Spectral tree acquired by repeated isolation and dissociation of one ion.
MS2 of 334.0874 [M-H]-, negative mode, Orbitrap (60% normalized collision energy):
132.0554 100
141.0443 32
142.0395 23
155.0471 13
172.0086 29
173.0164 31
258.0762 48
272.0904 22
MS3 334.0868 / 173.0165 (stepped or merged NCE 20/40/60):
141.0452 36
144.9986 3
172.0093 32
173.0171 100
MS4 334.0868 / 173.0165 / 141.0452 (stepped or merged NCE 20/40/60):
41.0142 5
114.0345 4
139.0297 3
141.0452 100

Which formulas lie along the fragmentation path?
C16H12N7S-, minus C7H7N5 gives C9H5N2S-, minus S gives C9H5N2-
Identify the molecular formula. C16H13N7S
Structure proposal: c1(-c2csc(Nc3ncccc3C)n2)cccc(-n2cnnn2)c1
